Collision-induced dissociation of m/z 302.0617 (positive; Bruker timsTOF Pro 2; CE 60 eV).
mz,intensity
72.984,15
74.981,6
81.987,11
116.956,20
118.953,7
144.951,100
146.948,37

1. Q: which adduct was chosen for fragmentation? [M+H]+
2. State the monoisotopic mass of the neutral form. 301.0539
3. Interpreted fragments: 144.951 C5H2ClOS+, 116.956 C4H2ClS+, 81.987 C4H2S+
4. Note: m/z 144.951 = C5H2ClOS+
5. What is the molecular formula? C13H16ClNO3S
6. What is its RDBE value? 6
7. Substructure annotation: carboxylic acid; amide; piperidine; thiophene; aryl chloride
8. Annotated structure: O=C(O)CCC1CCCN(C(=O)c2sccc2Cl)C1
